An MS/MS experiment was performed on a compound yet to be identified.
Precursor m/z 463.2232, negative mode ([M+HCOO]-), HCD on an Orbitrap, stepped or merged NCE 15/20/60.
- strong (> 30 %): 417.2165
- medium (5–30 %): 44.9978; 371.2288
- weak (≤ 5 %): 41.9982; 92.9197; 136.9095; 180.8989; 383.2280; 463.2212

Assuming [M+HCOO]-, what neutral mass results? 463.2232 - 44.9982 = 418.2250 Da.
Of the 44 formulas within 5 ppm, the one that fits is C18H34N4O5S (0.0 ppm, RDBE 4).
The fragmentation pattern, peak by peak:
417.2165 C18H33N4O5S-, loss of formic acid from the adduct (CH2O2)
371.2288 C17H31N4O5-, loss of C2H4O2S
The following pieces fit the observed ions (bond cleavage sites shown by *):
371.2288 *C(CCCCC(=O)NCCOCCOCCOCCN)C1NC(=O)NC1*
We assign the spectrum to Biotin-PEG3-Amine, formula C18H34N4O5S, SMILES NCCOCCOCCOCCNC(=O)CCCCC1SCC2NC(=O)NC21.
Compound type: Organoheterocyclic compounds > Biotin and derivatives
